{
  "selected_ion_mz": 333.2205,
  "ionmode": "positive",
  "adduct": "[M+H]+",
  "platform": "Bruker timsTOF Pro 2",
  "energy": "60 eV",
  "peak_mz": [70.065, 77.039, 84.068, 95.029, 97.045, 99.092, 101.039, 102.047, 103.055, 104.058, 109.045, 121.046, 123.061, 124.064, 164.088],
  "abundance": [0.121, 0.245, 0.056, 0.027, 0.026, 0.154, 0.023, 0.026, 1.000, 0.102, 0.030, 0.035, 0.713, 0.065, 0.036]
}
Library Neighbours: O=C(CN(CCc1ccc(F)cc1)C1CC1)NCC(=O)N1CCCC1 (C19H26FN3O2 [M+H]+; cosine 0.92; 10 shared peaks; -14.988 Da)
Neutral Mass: 332.2125
Formula: C17H25FN6
Rdbe: 8
Groups: tertiary amine, benzene ring, piperazine, aryl fluoride
Smiles: CC(c1cccc(F)c1)N1CCN(Cc2nnnn2C(C)C)CC1
